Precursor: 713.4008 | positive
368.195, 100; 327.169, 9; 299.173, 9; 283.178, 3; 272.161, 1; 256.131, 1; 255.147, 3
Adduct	[2M+Na]+
Formula	C19H27N3O3
Precursor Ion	C38H54N6NaO6+
Fragments	368.195 C19H27N3NaO3+; 327.169 C17H24N2NaO3+
Groups	amide
Smiles	N(CCC(=O)Nc1c(C)noc1C)C(=O)C12CC3CC(CC(C3)C1)C2
Instrument	Bruker timsTOF Pro 2
Collision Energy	60 eV
Ccs	264.0
